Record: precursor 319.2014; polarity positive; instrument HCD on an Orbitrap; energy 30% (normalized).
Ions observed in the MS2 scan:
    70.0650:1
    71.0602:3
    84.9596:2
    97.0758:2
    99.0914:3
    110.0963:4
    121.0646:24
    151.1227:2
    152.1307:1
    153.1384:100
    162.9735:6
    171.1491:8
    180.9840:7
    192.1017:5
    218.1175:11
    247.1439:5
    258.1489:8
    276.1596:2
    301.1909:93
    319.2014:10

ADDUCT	[M+H]+
FORMULA	C18H26N2O3
GROUPS	amide; alcohol; methoxy; tertiary amine; benzene ring; piperazine
SMILES	COc1ccc(CC(=O)N2CCN(CC(O)C3CC3)CC2)cc1
